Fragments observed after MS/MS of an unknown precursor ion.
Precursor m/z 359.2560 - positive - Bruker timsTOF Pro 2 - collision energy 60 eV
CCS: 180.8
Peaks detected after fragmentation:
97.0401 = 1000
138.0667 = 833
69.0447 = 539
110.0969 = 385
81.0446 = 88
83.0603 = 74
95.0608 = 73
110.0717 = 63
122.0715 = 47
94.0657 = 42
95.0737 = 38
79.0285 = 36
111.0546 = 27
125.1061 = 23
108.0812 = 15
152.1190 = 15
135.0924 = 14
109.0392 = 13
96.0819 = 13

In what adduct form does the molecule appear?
[M+H]+
Anyone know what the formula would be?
C19H30N6O
Give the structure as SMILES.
CC(C)Oc1nccnc1N(C)CC1CCCN(C)C1c1cncn1C
